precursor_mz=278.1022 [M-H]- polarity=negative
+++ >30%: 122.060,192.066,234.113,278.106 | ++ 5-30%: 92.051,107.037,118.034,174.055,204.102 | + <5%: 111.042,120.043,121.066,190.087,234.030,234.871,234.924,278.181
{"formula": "C14H17NO5", "smiles": "COc1cc(NC(=O)C2CCC(C)O2)ccc1C(=O)O", "instrument": "Bruker timsTOF Pro 2", "collision_energy": "20 eV", "ccs": "187.6"}
